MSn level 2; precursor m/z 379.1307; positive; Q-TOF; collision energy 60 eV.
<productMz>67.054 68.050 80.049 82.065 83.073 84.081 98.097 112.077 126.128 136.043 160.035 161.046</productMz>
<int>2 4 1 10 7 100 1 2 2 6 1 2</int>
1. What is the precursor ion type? [M+H]+
2. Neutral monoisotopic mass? 378.1225
3. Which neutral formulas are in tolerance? C16H21F3N2O3S (+2.4 ppm), C18H20ClFN4O2 (-6.5 ppm), C15H27N2O3PS2 (+8.9 ppm); 134 CHNOPSFCl formulas within 10 ppm
4. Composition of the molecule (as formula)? C16H21F3N2O3S
5. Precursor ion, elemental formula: C16H22F3N2O3S+
6. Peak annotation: 136.043 C4H10NO2S+, 84.081 C5H10N+, 83.073 C5H9N+, 82.065 C5H8N+, 68.050 C4H6N+
7. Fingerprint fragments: 84.081 = tetrahydropyridinium (piperidine type)
8. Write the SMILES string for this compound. CCCS(=O)(=O)N1CCCC(C(=O)Nc2cccc(C(F)(F)F)c2)C1
